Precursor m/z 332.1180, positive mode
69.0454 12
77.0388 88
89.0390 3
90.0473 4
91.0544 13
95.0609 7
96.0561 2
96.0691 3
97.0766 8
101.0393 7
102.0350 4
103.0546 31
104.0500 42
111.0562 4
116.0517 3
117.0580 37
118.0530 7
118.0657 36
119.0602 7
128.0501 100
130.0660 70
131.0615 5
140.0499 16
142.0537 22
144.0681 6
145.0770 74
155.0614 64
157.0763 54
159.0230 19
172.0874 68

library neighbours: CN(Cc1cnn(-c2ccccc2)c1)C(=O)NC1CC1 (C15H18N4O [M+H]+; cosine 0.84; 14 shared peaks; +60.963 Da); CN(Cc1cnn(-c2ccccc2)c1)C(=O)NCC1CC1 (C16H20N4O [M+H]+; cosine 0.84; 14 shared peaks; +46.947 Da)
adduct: [M+H]+
neutral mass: 331.1103
formula: C15H17N5O2S
groups: sulfonamide, benzene ring, pyrazole
smiles: Cc1n[nH]c(C)c1S(=O)(=O)NCc1cnn(-c2ccccc2)c1
instrument: Bruker timsTOF Pro 2
collision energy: 60 eV
ccs: 181.6
